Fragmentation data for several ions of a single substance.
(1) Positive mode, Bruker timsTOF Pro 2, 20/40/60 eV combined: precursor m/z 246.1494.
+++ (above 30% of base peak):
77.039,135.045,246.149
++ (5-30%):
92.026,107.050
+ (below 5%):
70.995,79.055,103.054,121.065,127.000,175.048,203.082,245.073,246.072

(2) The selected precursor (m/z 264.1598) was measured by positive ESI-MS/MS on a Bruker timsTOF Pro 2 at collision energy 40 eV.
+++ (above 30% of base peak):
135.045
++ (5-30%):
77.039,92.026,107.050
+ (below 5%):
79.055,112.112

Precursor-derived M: 263.1527 from 246.1494 as [M+H-H2O]+; 263.1525 from 264.1598 as [M+H]+.
formula	C15H21NO3
fragments	from the [M+H]+ precursor, 135.045 C8H7O2+; 107.050 C7H7O+; 92.026 C6H4O+; 77.039 C6H5+
smiles	O=C(c1ccc(OC)cc1)N1CCCCC1C(C)O
name	1-[1-(4-methoxybenzoyl)piperidin-2-yl]ethan-1-ol
